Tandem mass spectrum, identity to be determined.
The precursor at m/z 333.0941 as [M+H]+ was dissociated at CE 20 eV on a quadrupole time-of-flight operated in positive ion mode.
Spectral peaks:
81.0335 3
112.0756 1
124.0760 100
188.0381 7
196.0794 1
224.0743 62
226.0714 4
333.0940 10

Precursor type [M+H]+; M(neutral) = 333.0941 - 1.0073 = 332.0868 Da.
Elemental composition C13H20N2O4S2 (+1.1 ppm, RDBE 5), picked from 88 formulas within 10 ppm.
Key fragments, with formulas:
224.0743 C11H14NO2S+, loss of C2H7NO2S
188.0381 C7H10NO3S+, loss of C6H11NOS
81.0335 C5H5O+, loss of C8H16N2O3S2
Matched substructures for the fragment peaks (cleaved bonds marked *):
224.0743 *c1ccc(CSC2CCCCNC2=O)o1
188.0381 *Cc1ccc(S(=O)(=O)N(C)C)o1
81.0335 *Cc1ccc(*)o1
Identified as CN(C)S(=O)(=O)c1ccc(CSC2CCCCNC2=O)o1 (molecular formula C13H20N2O4S2).
